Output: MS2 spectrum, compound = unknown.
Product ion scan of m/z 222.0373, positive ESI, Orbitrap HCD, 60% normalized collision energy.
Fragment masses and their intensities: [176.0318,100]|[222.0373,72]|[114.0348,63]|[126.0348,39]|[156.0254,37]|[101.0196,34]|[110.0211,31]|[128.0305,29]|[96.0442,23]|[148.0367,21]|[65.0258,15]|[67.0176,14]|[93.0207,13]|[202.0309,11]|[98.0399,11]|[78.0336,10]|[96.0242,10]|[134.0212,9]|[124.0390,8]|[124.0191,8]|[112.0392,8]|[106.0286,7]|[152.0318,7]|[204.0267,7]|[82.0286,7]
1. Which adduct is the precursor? [M+H]+
2. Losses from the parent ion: FH (hydrogen fluoride) to 202.0309; CH2O2 (formic acid (or H2O + CO)) to 176.0318
3. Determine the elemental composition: C8H6F3NO3
4. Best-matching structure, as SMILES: O=C(O)c1cccn(CC(F)(F)F)c1=O
